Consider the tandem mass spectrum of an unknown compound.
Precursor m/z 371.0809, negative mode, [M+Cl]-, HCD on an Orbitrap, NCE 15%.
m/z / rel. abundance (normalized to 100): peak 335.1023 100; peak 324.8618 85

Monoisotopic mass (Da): 336.1110
Precursor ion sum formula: C19H16ClN2O4-
Name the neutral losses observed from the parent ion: ClH (hydrogen chloride) to 335.1023
So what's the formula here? C19H16N2O4
Structural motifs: amide; benzene ring; pyridine
Structure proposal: Cn1cc(C(=O)Nc2ccc3c(c2)OCCO3)c2ccccc2c1=O
Exam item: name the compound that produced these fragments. CeMMEC1
